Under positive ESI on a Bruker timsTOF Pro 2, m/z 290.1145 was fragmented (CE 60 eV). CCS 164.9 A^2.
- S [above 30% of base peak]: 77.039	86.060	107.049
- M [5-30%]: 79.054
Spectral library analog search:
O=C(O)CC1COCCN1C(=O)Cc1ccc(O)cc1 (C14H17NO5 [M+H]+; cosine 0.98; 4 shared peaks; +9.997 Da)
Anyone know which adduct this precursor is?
[M+H]+
Give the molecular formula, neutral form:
C14H15N3O4
Formula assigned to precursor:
C14H16N3O4+
Any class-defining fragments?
77.039 = phenyl
Structure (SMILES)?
O=C(Cc1cccc(O)c1)N1CCOCC1c1ncon1
